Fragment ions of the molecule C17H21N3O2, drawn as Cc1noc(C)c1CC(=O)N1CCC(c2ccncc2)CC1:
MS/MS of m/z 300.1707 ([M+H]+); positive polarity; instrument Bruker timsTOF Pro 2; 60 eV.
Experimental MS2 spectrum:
**+++ [over 30%]** 106.0662 [C7H8N+] 118.0657 [C8H8N+] 120.0816 [C8H10N+] 130.0658 [C9H8N+]
**++ [5 to 30%]** 80.0503 [C5H6N+] 91.0550 [C7H7+] 92.0502 [C6H6N+] 93.0580 [C6H7N+] 104.0503 [C7H6N+] 110.0612 [C6H8NO+] 117.0592 [C8H7N+] 132.0815 [C9H10N+] 144.0819 [C10H10N+] 146.0970 [C10H12N+]
**+ [up to 5%]** 82.0660 [C5H8N+] 133.0768 [C8H9N2+]
Collision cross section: 166.2
